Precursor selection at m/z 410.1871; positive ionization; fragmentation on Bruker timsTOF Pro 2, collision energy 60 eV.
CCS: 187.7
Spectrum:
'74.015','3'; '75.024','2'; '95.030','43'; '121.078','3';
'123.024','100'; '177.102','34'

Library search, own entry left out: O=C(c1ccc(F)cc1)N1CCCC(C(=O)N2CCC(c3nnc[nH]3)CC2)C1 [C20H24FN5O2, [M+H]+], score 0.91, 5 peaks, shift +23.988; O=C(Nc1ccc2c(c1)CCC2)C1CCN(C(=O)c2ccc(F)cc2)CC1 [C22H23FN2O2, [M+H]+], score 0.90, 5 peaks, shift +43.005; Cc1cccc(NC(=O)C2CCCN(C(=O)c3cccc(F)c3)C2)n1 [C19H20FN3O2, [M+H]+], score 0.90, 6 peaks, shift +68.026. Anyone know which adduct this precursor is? [M+H]+. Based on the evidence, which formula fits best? C23H24FN3O3. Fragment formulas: 177.102 C10H13N2O+, 123.024 C7H4FO+, 95.030 C6H4F+. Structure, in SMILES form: O=C(Nc1ccc(N2CCCC2=O)cc1)C1CCN(C(=O)c2ccc(F)cc2)CC1.
